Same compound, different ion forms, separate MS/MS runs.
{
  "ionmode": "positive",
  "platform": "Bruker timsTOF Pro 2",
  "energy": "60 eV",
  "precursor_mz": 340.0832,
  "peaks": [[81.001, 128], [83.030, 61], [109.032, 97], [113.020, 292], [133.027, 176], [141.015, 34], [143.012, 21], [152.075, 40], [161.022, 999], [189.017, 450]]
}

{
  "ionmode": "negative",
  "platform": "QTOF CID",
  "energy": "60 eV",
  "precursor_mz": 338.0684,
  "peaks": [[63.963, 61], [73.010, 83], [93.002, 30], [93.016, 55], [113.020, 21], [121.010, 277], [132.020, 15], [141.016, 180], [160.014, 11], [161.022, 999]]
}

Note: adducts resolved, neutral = 339.0759 from 340.0832 as [M+H]+; 339.0757 from 338.0684 as [M-H]-.
Based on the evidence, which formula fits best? C13H16F3NO4S
Label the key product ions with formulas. from the [M+H]+ precursor, 161.022 C7H4F3O+; 133.027 C6H4F3+; 113.020 C6H3F2+; 109.032 C3H9O2S+; 81.001 CH5O2S+
Annotated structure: CCS(=O)(=O)CCN(C)C(=O)c1ccc(C(F)(F)F)cc1O
Chemical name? N-[2-(ethanesulfonyl)ethyl]-2-hydroxy-N-methyl-4-(trifluoromethyl)benzamide
